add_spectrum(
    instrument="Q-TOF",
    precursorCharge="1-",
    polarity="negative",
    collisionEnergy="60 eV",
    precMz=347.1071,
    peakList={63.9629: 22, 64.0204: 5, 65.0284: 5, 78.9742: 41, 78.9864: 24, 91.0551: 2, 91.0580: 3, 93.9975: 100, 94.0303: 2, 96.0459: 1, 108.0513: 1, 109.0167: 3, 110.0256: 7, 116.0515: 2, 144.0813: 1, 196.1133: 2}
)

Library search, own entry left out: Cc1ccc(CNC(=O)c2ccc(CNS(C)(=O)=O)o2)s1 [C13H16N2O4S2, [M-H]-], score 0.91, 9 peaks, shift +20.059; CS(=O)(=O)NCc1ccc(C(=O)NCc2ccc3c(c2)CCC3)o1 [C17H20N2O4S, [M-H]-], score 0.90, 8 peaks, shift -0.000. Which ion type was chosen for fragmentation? [M-H]-. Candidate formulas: C17H20N2O4S (0.0 ppm), C10H14F6N6O (+3.0 ppm), C13H19F2N4O3P (-5.5 ppm), C16H23F2O2PS (+5.6 ppm), C9H16F4N6O4 (-7.3 ppm); 90 CHNOPSFCl formulas within 10 ppm. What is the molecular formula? C17H20N2O4S. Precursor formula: C17H19N2O4S-. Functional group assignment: amide; sulfonamide; benzene ring; furan. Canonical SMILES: CS(=O)(=O)NCc1ccc(C(=O)NC2CCCc3ccccc32)o1.
